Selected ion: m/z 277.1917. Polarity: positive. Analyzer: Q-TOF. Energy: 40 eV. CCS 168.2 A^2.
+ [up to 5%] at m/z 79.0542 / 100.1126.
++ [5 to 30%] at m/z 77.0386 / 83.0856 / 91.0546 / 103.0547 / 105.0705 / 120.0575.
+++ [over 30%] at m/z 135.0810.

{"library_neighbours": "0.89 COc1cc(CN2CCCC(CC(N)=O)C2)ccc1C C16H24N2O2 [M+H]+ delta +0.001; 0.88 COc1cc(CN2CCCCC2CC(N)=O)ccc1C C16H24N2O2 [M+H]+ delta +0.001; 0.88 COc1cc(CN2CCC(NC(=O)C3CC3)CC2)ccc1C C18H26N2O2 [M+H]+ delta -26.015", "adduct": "[M+H]+", "neutral_mass": "276.1838", "formula": "C16H24N2O2", "fragments": "135.0810 C9H11O+; 120.0575 C8H8O+; 105.0705 C8H9+; 103.0547 C8H7+; 91.0546 C7H7+; 83.0856 C6H11+; 79.0542 C6H7+; 77.0386 C6H5+", "diagnostic_ions": "91.0546 = benzyl/tropylium, 77.0386 = phenyl", "smiles": "COc1cc(CNC(=O)NCC2CC2(C)C)ccc1C"}
